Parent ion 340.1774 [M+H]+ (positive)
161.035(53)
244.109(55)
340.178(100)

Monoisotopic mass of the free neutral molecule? 339.1695. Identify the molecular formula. C18H21N5O2. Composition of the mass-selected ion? C18H22N5O2+. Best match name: 5-[3-(2-ethyl-1H-imidazol-1-yl)piperidine-1-carbonyl]-2,3-dihydro-1H-1,3-benzodiazol-2-one. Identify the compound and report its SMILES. CCc1nccn1C1CCCN(C(=O)c2ccc3[nH]c(=O)[nH]c3c2)C1. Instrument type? Bruker timsTOF Pro 2. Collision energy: 20 eV. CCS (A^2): 188.9.
